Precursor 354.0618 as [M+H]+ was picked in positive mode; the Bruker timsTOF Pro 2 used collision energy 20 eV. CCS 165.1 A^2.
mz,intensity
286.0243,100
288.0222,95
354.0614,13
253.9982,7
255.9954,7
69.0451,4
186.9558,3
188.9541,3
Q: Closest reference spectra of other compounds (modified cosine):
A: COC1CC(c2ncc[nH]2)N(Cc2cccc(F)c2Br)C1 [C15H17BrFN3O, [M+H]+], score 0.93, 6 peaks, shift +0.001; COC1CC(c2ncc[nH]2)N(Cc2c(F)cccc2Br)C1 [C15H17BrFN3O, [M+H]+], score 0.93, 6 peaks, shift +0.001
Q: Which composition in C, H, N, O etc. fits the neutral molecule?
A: C15H17BrFN3O
Q: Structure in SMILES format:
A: COC1CC(c2ncc[nH]2)N(Cc2ccc(F)cc2Br)C1
